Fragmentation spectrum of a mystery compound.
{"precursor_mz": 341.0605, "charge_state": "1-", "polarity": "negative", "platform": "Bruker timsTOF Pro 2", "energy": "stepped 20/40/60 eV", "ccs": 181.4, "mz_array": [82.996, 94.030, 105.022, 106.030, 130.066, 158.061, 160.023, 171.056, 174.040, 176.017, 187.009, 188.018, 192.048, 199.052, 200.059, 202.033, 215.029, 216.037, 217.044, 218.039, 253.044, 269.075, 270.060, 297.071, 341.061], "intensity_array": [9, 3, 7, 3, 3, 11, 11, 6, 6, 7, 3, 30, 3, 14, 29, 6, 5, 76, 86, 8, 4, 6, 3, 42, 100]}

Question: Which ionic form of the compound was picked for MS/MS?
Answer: [M-H]-
Question: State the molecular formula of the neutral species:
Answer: C17H14N2O4S
Question: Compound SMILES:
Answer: O=C(O)c1cccc(C(=O)N(Cc2ccco2)Cc2cccs2)n1
